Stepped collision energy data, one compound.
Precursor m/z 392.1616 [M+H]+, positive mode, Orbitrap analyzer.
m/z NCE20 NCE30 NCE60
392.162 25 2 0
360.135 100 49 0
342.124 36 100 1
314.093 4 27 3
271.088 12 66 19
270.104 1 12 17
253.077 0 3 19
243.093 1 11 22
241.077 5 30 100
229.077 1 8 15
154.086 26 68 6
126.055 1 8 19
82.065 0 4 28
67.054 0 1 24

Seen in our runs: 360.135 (C18H19FN3O4+) tops the low-energy scan, 241.077 (C14H10FN2O+) tops the high-energy scan.
1. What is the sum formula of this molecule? C19H22FN3O5
2. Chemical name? METHYL 4-{[1-(ETHOXYCARBONYL)PIPERIDIN-4-YL]AMINO}-6-FLUORO-2-OXO-1,2-DIHYDROQUINOLINE-3-CARBOXYLATE
3. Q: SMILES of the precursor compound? CCOC(=O)N1CCC(Nc2c(C(=O)OC)c(=O)[nH]c3ccc(F)cc23)CC1
